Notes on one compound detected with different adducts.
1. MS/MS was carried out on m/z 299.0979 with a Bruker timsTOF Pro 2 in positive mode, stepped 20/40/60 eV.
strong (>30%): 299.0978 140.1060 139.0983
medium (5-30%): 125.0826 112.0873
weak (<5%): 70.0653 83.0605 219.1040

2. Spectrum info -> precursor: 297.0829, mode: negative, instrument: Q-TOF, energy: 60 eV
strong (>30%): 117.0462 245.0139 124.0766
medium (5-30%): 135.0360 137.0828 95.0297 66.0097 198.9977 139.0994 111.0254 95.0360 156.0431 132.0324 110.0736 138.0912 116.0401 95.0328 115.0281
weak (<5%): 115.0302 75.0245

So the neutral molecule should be 298.0906 from 299.0979 as [M+H]+, 298.0902 from 297.0829 as [M-H]-.
Formula	C12H15FN4O2S
Fragments	from the [M-H]- precursor, 139.0994 C6H11N4-, 137.0828 C6H9N4-, 95.0360 C3H3N4-, 95.0297 C6H4F-, 75.0245 C6H3-
Smiles	CC(C)c1nc(NS(=O)(=O)c2ccccc2F)n(C)n1
